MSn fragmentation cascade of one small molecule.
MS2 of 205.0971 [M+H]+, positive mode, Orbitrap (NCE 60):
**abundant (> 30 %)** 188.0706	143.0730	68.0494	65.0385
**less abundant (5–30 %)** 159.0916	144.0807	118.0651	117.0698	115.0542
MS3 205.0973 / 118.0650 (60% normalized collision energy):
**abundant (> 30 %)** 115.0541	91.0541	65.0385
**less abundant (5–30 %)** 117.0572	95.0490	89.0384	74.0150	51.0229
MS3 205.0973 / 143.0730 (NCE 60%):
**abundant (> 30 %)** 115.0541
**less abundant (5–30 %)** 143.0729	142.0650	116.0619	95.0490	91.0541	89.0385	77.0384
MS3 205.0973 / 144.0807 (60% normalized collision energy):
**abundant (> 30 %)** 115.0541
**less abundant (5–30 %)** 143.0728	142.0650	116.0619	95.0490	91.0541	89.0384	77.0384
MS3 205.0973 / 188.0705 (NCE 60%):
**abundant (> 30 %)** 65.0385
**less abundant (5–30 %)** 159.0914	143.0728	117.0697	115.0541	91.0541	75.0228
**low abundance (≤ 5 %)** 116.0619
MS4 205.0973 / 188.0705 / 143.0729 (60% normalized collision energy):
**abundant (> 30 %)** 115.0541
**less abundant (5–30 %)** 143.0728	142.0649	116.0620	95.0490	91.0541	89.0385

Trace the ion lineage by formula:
C11H13N2O2+, minus CH4NO2 gives C10H9N+
C11H13N2O2+, minus CH3NO2 gives C10H10N+
C11H13N2O2+, minus H3N gives C11H10NO2+, minus CHO2 gives C10H9N+
FORMULA: C11H12N2O2
SMILES: O=C(O)c1ccc(NC2=NCCC2)cc1
